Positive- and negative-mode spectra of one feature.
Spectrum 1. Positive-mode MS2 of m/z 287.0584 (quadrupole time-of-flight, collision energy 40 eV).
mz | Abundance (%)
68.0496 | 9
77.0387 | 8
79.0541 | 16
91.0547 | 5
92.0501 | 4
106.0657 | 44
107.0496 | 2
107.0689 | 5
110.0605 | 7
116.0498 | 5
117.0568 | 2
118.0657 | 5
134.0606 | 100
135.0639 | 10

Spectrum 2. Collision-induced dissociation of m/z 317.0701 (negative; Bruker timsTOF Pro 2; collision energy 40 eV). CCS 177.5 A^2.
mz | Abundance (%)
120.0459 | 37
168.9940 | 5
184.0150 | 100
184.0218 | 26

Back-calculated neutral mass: 318.0773 from 287.0584 as [M+H-CH3OH]+; 318.0774 from 317.0701 as [M-H]-.
1. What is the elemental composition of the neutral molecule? C16H15ClN2O3
2. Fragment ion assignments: from the [M-H]- precursor, 120.0459 C7H6NO-
3. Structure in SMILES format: O=C(N)c1cccc(CNc2ccc(C(=O)OC)c(Cl)c2)c1
